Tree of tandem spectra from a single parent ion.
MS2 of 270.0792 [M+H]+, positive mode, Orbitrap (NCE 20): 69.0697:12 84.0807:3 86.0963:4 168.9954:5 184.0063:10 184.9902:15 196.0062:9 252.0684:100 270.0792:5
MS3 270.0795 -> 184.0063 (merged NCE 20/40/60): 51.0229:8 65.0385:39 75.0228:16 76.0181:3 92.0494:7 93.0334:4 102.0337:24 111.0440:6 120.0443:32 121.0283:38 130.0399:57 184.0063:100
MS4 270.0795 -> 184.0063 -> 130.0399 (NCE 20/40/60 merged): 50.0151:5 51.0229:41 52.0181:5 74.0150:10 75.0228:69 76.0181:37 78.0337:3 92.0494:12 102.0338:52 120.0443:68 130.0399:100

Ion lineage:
C12H16NO4S+ -(C5H10O)-> C7H6NO3S+
Assigned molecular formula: C12H15NO4S
Proposed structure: O=C(O)c1ccccc1S(=O)(=O)N1CCCCC1
